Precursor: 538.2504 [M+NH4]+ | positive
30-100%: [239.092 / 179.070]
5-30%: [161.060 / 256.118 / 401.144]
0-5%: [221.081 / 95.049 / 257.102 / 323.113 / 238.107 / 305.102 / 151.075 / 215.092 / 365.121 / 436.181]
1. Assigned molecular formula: C23H36O13
2. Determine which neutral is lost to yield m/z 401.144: C5H15NO3
3. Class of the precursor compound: Prenol lipids / Terpene glycosides
4. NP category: Terpenoids > Monoterpenoids > Iridoids monoterpenoids
5. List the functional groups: ester; alcohol; glycoside
6. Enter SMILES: CC(=O)OCC1(O)C(O)CC2C(COC3OC(CO)C(O)C(O)C3O)=COC(OC(=O)CC(C)C)C21
7. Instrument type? Orbitrap ID-X
8. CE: NCE 15%
